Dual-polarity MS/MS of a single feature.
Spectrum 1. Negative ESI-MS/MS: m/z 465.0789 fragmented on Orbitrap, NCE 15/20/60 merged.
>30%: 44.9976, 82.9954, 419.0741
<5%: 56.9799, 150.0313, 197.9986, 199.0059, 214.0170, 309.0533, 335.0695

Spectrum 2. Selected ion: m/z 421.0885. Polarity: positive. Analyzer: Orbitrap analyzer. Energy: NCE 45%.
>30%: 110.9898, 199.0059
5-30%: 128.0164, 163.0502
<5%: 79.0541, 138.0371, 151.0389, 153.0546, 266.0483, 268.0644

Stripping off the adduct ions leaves 420.0807 from 465.0789 as [M+HCOO]-, 420.0812 from 421.0885 as [M+H]+.
formula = C19H20N2O5S2
fragments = from the [M+HCOO]- precursor, 82.9954 C4H3S-
smiles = O=C(NC1CC2CC1CN2S(=O)(=O)c1ccc2c(c1)OCCO2)c1cccs1
